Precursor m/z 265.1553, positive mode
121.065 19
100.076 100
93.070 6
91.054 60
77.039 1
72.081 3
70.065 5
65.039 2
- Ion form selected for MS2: [M+H]+
- Formula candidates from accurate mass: C14H20N2O3 (+2.4 ppm), C12H22F2N2S (+3.2 ppm), C13H25ClO3 (-4.5 ppm), C14H20F4 (-7.9 ppm); 12 CHNOPSFCl formulas within 10 ppm
- Suggest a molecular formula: C14H20N2O3
- Key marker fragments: 100.076 = methylene-morpholinium; 91.054 = benzyl/tropylium
- What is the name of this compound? N-[(2-methoxyphenyl)methyl]-2-(morpholin-4-yl)acetamide
- Structure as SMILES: COc1ccccc1CNC(=O)CN1CCOCC1
- Instrument: Bruker timsTOF Pro 2
- Collision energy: 40 eV
- Collision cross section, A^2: 166.0
